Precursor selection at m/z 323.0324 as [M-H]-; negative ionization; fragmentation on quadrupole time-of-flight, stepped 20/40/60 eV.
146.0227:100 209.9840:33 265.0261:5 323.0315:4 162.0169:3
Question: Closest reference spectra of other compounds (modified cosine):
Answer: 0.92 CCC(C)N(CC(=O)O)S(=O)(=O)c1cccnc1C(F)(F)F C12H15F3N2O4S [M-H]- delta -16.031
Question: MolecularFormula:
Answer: C11H11F3N2O4S
Question: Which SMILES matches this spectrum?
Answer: C=CCN(CC(=O)O)S(=O)(=O)c1cccnc1C(F)(F)F
Question: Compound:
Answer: 2-[N-(prop-2-en-1-yl)-2-(trifluoromethyl)pyridine-3-sulfonamido]acetic acid
